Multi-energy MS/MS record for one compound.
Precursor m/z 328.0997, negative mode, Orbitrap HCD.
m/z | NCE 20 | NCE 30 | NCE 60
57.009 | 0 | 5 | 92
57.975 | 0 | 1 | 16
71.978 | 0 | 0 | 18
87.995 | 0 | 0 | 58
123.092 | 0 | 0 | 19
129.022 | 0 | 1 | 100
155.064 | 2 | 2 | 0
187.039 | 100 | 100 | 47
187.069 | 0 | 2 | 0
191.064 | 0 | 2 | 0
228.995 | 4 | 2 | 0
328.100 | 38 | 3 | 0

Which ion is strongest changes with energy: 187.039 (C6H8ClN4O-) at the low end, 129.022 (C5H6ClN2-) at the high end.
Ion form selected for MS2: [M-H]-. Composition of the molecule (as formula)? C13H20ClN5OS. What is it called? 2-[(4-chloro-1,3-dimethyl-1H-pyrazol-5-yl)carbonyl]-N-cyclohexylhydrazinecarbothioamide. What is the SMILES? C(=O)(NNC(=S)NC1CCCCC1)c1c(Cl)c(C)nn1C.
